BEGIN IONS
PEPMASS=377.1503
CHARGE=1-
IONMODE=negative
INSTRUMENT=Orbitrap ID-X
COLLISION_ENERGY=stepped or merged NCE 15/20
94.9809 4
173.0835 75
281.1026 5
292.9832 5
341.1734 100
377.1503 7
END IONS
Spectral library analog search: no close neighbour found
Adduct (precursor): [M+Cl]-
Suggest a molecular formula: C17H22N6O2
Groups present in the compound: lactam; urea; benzene ring
Compound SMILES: C(=O)(Nc1cccc(-c2n[nH]c(C)n2)c1)NC(C)CN1CCCC1=O
